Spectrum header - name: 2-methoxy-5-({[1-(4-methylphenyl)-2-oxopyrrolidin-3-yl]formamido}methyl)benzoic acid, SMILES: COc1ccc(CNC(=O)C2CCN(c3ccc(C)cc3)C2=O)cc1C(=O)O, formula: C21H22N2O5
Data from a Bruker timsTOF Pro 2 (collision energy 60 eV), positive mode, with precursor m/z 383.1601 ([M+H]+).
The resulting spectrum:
BIG PEAKS [over 30%]: 201.0641,166.0190,227.0437,123.1174
MID-SIZE PEAKS [5 to 30%]: 237.1150
